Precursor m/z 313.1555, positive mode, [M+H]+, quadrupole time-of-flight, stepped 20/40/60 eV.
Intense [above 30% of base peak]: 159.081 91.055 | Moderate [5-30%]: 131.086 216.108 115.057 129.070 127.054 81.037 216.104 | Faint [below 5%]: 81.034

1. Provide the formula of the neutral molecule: C18H20N2O3
2. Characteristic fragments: 91.055 = benzyl/tropylium
3. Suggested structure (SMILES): O=C(CNC(=O)c1ccc2c(c1)CCCC2)NCc1ccco1
4. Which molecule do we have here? N-[(furan-2-yl)methyl]-2-[(5,6,7,8-tetrahydronaphthalen-2-yl)formamido]acetamide
